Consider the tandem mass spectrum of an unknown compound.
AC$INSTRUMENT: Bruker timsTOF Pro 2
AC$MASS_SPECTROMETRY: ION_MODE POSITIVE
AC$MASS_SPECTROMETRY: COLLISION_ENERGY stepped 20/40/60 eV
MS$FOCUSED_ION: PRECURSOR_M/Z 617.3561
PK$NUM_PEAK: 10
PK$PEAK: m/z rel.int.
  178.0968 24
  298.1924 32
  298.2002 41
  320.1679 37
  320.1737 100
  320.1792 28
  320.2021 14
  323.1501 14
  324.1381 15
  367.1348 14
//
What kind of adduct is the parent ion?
[2M+Na]+
Neutral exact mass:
297.1841
Formula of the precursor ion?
C36H46N6NaO2+
Assign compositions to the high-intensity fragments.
320.1737 C18H23N3NaO+; 178.0968 C9H12N3O+
Interpret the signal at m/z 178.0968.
C9H12N3O+
Formula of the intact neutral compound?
C18H23N3O
Q: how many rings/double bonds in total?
9
Key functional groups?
amide; benzene ring; pyrrolidine; pyrazole
Please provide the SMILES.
Cc1ccccc1C1CCN(C(=O)Cc2c(C)n[nH]c2C)C1
